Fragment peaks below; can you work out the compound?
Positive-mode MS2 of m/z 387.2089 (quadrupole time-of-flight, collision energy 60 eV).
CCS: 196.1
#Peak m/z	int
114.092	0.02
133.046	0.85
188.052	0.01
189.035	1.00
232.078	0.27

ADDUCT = [M+H]+
PRECURSOR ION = C22H28FN2O3+
FORMULA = C22H27FN2O3
NAME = N-cyclopentyl-5-(4-fluorophenyl)-N-[2-(morpholin-4-yl)ethyl]furan-2-carboxamide
SMILES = O=C(c1ccc(-c2ccc(F)cc2)o1)N(CCN1CCOCC1)C1CCCC1
